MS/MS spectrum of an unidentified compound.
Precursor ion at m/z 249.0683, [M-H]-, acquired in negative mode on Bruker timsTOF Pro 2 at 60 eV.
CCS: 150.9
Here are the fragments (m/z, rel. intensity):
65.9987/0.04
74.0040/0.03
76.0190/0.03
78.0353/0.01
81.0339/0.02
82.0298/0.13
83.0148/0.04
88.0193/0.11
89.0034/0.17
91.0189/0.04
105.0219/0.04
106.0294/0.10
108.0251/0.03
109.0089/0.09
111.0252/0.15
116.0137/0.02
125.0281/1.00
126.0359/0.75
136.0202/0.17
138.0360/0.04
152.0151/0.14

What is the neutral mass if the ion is [M-H]-? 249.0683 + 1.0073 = 250.0756 Da.
Formula: C12H11FN2O3, +0.8 ppm, RDBE 8 (one of 23 candidates at 10 ppm).
Top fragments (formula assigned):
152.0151 C7H3FNO2-, loss of C5H7NO
136.0202 C7H3FNO-, loss of C5H7NO2
126.0359 C6H5FNO-, loss of C6H5NO2
125.0281 C6H4FNO-, loss of C6H6NO2
111.0252 C6H4FO-, loss of C6H6N2O2
89.0034 C6HO-, loss of C6H9FN2O2
82.0298 C4H4NO-, loss of C8H6FNO2
Likely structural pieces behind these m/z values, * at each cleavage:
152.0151 *C(=O)Nc1cc(F)ccc1O
136.0202 *C(=O)Nc1cc(F)ccc1*
126.0359 *Nc1cc(F)ccc1O
125.0281 *Nc1cc(F)ccc1O
These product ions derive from Cc1cc(CC(=O)Nc2cc(F)ccc2O)no1, molecular formula C12H11FN2O3.
